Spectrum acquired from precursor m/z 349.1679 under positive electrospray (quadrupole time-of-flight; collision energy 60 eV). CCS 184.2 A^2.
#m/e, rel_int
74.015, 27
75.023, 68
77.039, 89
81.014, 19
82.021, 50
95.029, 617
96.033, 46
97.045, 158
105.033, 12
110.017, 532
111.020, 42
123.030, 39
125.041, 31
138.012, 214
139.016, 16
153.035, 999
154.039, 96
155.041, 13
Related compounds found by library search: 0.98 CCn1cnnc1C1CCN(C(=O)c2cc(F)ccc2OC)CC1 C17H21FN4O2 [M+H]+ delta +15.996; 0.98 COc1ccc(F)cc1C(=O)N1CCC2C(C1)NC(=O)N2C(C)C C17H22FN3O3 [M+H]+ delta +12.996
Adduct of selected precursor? [M+H]+
Which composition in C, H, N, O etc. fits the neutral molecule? C17H21FN4O3
What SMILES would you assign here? CCc1nc(CN2CCN(C(=O)c3cc(F)ccc3OC)CC2)no1
